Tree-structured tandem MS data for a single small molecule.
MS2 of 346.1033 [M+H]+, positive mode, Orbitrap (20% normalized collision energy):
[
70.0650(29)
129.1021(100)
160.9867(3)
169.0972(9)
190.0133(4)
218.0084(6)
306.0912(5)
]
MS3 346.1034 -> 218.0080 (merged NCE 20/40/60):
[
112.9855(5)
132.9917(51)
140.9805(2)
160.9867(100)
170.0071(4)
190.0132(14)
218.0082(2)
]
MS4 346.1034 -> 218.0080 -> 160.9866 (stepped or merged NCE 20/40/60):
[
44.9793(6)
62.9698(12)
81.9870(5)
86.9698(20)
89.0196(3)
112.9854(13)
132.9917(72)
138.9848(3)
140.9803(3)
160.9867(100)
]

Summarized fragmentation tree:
C14H18F2N3O3S+ -(C6H12N2O)-> C8H6F2NO2S+ -(C2H3NO)-> C6H3F2OS+
{"formula": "C14H17F2N3O3S", "smiles": "CNC(=O)C1CCCN1C(=O)CNC(=O)c1ccsc1C(F)F"}
